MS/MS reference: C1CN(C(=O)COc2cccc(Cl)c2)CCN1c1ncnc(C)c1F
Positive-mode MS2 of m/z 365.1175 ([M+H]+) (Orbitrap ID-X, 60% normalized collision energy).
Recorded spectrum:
strong (>30%): 126.0584 140.0614 [C6H7FN3+] 154.0770 [C7H9FN3+]
medium (5-30%): 68.0491 [C4H6N+] 83.0724 [C5H9N+] 112.0427 [C5H5FN2+] 127.0658 128.0614 [C5H7FN3+] 152.0613 [C7H7FN3+] 153.0691 195.1035 [C9H12FN4+]
